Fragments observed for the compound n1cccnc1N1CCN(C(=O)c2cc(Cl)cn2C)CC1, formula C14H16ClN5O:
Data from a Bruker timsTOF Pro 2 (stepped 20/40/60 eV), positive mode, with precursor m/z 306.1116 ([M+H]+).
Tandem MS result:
142.0061	100
114.0111	12
87.0003	8
191.0933	6
78.0346	6
306.1123	5
